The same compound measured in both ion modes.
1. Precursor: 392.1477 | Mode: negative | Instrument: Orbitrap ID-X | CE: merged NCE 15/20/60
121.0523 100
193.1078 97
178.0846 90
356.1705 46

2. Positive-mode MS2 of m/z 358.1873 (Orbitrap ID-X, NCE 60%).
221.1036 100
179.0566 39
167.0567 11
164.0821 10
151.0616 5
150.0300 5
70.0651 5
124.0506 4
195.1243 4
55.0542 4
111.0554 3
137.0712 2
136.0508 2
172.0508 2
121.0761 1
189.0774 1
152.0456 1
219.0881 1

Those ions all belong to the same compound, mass 357.1783 from 392.1477 as [M+Cl]-; 357.1800 from 358.1873 as [M+H]+.
FORMULA	C18H23N5O3
FRAGMENTS	from the [M+H]+ precursor, 221.1036 C10H13N4O2+, 179.0566 C7H7N4O2+, 167.0567 C6H7N4O2+, 164.0821 C8H10N3O+, 151.0616 C6H7N4O+
SMILES	COc1ccc(NC(=O)Nc2cnc(OC)nc2N2CCCC2)c(C)c1
